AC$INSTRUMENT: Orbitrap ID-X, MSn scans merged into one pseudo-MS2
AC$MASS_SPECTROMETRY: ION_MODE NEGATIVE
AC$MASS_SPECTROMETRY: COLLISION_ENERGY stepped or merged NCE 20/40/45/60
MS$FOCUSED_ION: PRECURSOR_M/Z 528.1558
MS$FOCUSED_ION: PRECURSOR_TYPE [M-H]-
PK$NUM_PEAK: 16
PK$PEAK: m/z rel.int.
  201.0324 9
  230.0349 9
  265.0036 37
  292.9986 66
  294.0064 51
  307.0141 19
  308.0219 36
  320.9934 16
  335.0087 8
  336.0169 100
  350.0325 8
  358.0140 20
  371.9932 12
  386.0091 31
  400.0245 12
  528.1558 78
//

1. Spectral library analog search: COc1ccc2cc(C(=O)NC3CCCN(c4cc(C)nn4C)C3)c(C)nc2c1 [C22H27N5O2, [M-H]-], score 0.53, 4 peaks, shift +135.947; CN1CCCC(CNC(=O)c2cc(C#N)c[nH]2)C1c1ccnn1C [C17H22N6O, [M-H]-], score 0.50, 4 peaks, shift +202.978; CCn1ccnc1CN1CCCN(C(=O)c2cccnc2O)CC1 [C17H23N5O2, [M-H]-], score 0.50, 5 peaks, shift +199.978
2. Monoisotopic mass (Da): 529.1647
3. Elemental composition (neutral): C26H29Cl2N5O3
4. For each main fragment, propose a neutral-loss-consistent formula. 336.0169 C17H7ClN3O3-
5. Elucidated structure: Clc1cc(Cl)c(OC)cc1Nc1c(C#N)cnc2cc(OCCCN3CCN(C)CC3)c(OC)cc12
6. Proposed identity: Bosutinib
